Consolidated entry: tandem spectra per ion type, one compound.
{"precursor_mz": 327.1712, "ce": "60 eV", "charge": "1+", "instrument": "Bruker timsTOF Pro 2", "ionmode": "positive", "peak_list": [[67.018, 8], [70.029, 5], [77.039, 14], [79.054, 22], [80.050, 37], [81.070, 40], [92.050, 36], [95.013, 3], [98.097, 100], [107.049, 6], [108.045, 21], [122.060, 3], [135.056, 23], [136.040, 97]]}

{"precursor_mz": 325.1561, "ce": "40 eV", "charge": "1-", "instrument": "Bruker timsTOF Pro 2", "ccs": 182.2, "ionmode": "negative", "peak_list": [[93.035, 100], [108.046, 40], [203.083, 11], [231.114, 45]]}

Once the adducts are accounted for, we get 326.1639 from 327.1712 as [M+H]+, 326.1634 from 325.1561 as [M-H]-.
- Formula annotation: C19H22N2O3
- Exercise: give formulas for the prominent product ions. from the [M+H]+ precursor, 136.040 C7H6NO2+; 98.097 C6H12N+; 92.050 C6H6N+; 81.070 C6H9+; 80.050 C5H6N+
- Structure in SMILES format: Cc1cc(=O)c(C(=O)NC2CCCCC2Oc2ccccc2)c[nH]1
